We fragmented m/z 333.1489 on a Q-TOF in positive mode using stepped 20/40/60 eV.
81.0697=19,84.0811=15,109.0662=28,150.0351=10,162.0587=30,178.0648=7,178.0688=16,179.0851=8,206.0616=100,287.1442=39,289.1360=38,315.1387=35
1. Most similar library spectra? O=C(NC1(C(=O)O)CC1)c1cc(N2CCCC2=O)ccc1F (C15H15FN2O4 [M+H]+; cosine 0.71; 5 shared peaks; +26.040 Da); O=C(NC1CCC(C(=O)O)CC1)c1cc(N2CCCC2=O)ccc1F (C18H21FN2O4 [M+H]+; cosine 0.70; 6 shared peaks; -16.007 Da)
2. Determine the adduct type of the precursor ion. [M+H]+
3. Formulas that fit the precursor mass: C13H22FN4O3P (+0.8 ppm), C15H26ClN2O2P (-1.3 ppm), C14H24N2O5S (+3.1 ppm), C16H25ClO5 (+7.7 ppm), C11H20N6O6 (-8.5 ppm); 58 CHNOPSFCl formulas within 10 ppm
4. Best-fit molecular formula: C14H24N2O5S
5. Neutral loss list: H2O (water) to 315.1387, CH2O2 (formic acid (or H2O + CO)) to 287.1442
6. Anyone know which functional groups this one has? carboxylic acid, amide, sulfonamide, piperidine
7. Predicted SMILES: CS(=O)(=O)N1CCC(NC(=O)C2(C(=O)O)CCCCC2)CC1
8. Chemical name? 1-[(1-methanesulfonylpiperidin-4-yl)carbamoyl]cyclohexane-1-carboxylic acid
